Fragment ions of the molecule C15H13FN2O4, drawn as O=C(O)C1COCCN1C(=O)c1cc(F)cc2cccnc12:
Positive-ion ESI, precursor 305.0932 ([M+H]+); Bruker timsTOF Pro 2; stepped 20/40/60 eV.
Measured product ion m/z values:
174.0357|999 146.0406|488 305.0939|161 126.0343|127 259.0883|121 192.0461|95 154.0404|50 119.0297|30 99.0234|21
